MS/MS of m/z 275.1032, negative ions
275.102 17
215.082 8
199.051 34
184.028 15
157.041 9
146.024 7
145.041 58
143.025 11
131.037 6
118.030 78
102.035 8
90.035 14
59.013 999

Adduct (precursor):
[M-H]-
What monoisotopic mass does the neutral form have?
276.1110
Formula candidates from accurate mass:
C12H18F2N2OS (-1.1 ppm), C8H17N6O3P (+1.8 ppm), C14H16N2O4 (-1.9 ppm), C6H18ClFN6O3 (-3.0 ppm), C14H19ClF2O (+4.4 ppm); 11 CHNOPSFCl formulas within 5 ppm
What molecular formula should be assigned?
C14H16N2O4
What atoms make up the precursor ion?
C14H15N2O4-
Anyone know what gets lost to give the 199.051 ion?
C3H8O2
Superclass/class:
1-benzopyrans
Tentative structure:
CC(=O)N(O)C1c2cc(C#N)ccc2OC(C)(C)C1O
Instrument:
Orbitrap ID-X, MSn scans merged into one pseudo-MS2
CE:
merged NCE 15/20/40/60
